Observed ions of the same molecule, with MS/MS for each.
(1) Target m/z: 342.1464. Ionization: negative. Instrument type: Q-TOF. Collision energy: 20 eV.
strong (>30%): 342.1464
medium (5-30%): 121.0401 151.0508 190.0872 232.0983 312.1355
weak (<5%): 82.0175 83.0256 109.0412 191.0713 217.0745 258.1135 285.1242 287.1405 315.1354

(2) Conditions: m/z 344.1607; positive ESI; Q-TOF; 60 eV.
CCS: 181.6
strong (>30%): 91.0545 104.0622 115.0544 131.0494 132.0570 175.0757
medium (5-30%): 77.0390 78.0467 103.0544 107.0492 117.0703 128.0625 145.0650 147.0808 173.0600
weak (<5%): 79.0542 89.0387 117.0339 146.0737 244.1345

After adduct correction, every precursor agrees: 343.1537 from 342.1464 as [M-H]-; 343.1534 from 344.1607 as [M+H]+.
{"formula": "C18H21N3O4", "fragments": "from the [M+H]+ precursor, 175.0757 C11H11O2+, 132.0570 C7H6N3+, 115.0544 C9H7+, 104.0622 C8H8+, 91.0545 C7H7+", "smiles": "COc1ccc(C(=O)NC2COCC2Oc2cn[nH]c2)cc1C1CC1"}
